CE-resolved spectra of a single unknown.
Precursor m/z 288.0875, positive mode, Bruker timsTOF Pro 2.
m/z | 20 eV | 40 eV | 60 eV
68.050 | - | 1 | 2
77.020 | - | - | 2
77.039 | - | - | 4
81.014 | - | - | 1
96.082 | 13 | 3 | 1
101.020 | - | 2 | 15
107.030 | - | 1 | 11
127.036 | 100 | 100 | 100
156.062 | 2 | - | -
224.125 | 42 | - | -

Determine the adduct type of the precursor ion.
[M+H]+
Base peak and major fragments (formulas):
127.036 C7H5F2+; 107.030 C7H4F+; 96.082 C6H10N+
Identify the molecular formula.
C13H15F2NO2S
Write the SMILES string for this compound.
O=S(=O)(Cc1c(F)cccc1F)N1CC2CCC1C2
